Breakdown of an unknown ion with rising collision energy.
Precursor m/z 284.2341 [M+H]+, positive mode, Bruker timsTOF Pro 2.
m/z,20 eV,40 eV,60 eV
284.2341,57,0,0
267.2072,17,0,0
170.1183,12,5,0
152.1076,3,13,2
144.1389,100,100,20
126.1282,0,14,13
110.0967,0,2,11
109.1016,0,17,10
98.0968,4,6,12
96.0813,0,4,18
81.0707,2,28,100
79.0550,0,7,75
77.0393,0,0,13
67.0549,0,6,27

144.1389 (C8H18NO+) is most intense at low collision energy but is overtaken by 81.0707 (C6H9+) at high collision energy.
Fragments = 267.2072 C15H27N2O2+; 170.1183 C9H16NO2+; 152.1076 C9H14NO+; 144.1389 C8H18NO+; 126.1282 C8H16N+; 110.0967 C7H12N+; 109.1016 C8H13+; 98.0968 C6H12N+
Formula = C15H29N3O2
Smiles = NCC1CCC(NC(=O)N2CCCC(CCO)CC2)C1
